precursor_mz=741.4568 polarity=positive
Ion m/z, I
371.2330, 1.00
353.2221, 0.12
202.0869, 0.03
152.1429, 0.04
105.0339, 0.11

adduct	[2M+H]+
formula	C22H30N2O3
smiles	C1C(C(=O)N2CCC(O)C(C3CCCC3)C2)CCN1C(=O)c1ccccc1
instrument	Bruker timsTOF Pro 2
collision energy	20/40/60 eV combined
ccs	282.9
